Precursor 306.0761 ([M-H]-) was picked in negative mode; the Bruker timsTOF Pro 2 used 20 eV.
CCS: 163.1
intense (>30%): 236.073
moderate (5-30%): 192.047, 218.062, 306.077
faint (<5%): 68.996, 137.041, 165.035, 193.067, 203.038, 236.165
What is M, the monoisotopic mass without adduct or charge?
307.0832
Composition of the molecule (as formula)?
C13H13F4NO3
Fragmentation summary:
236.073 C12H11FNO3-; 218.062 C12H9FNO2-; 192.047 C10H7FNO2-; 137.041 C8H6FO-
Groups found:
amide; alcohol; benzene ring; trifluoromethyl; aryl fluoride
Putative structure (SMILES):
CC(O)(CNC(=O)C1Cc2cc(F)ccc2O1)C(F)(F)F
What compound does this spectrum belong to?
5-fluoro-N-(3,3,3-trifluoro-2-hydroxy-2-methylpropyl)-2,3-dihydro-1-benzofuran-2-carboxamide
